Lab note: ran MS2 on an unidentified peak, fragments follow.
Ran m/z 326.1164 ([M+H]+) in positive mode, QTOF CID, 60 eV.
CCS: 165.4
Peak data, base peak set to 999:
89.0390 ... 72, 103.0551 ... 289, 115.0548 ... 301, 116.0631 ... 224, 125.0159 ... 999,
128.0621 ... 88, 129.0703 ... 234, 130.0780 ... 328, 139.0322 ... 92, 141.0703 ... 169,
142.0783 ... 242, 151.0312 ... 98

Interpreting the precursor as [M+H]+ gives M = 326.1164 - 1.0073, i.e. 325.1091 Da.
Of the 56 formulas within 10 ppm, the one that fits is C16H20ClNO4 (+3.2 ppm, RDBE 7).
Top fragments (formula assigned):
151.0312 C9H8Cl+, loss of C7H13NO4
142.0783 C11H10+, loss of C5H11ClNO4
141.0703 C11H9+, loss of C5H12ClNO4
130.0780 C10H10+, loss of C6H11ClNO4
129.0703 C10H9+, loss of C6H12ClNO4
125.0159 C7H6Cl+, loss of C9H15NO4; chlorobenzyl
116.0631 C9H8+, loss of C7H13ClNO4
115.0548 C9H7+, loss of C7H14ClNO4
103.0551 C8H7+, loss of C8H14ClNO4
Note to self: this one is CC(CNC(=O)C1(c2ccccc2Cl)CCOCC1)C(=O)O, C16H20ClNO4.
